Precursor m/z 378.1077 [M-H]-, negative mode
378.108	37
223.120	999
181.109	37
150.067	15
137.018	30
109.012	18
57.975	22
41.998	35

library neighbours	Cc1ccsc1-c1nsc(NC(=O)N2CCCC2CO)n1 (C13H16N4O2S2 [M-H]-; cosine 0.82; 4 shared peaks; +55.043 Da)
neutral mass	379.1137
candidate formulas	C14H18N7O4P (-2.1 ppm), C22H19FNO2P (+3.3 ppm), C16H21N5O2S2 (+3.5 ppm), C18H19F2N3O2S (-4.3 ppm); 65 CHNOPSFCl formulas within 5 ppm
formula	C16H21N5O2S2
precursor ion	C16H20N5O2S2-
fragments	41.998 CNO-
smiles	CC(=O)N(C)C1CCN(C(=O)Nc2nc(-c3sccc3C)ns2)CC1
instrument	Orbitrap ID-X
collision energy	NCE 45
